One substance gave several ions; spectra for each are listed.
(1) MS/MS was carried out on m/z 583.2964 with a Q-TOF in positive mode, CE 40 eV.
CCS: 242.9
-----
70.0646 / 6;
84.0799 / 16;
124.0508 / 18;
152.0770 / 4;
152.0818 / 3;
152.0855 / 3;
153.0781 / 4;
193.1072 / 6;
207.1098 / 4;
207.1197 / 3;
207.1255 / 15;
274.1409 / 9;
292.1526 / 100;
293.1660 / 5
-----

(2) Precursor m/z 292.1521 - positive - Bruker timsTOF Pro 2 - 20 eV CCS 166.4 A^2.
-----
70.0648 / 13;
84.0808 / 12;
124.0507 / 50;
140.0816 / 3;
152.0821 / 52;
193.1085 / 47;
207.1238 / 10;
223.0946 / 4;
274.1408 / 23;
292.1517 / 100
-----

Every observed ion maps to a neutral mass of 291.1446 from 583.2964 as [2M+H]+; 291.1448 from 292.1521 as [M+H]+.
{"formula": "C12H17N7O2", "fragments": "from the [2M+H]+ precursor, 292.1526 C12H18N7O2+; 274.1409 C12H16N7O+; 207.1255 C10H15N4O+; 124.0508 C5H6N3O+; 84.0799 C5H10N+", "smiles": "CCn1ncc(C(=O)N2CCCCC2c2nc(=O)[nH][nH]2)n1"}
